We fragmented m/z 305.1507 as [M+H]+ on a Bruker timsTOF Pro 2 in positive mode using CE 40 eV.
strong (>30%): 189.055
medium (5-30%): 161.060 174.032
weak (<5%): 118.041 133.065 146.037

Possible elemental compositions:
C11H23F3N2O2S (+0.6 ppm), C16H26ClFS (+2.1 ppm), C16H20N2O4 (+3.7 ppm), C12H22FN4O2P (-9.9 ppm); 31 CHNOPSFCl formulas within 10 ppm
Predicted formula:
C16H20N2O4
Interpreted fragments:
189.055 C11H9O3+, 161.060 C10H9O2+, 133.065 C9H9O+
Precursor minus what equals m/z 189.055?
C5H12N2O
What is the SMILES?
COc1ccc2oc(C)c(C(=O)NCCC(=O)N(C)C)c2c1
